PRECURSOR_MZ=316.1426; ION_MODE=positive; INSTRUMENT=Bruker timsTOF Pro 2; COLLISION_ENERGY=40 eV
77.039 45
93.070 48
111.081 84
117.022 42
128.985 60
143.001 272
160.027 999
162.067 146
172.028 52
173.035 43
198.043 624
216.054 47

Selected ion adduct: [M+H]+
Possible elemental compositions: C14H22ClN3O3 (+1.1 ppm), C9H22FN5O4S (-7.4 ppm), C12H21ClF3N3O (+8.9 ppm); 36 CHNOPSFCl formulas within 10 ppm
Anyone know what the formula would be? C14H22ClN3O3
Loss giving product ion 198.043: C6H14O2
Any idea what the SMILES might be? CCOC1CC(O)(CNc2nc(OC)ncc2Cl)C1(C)C
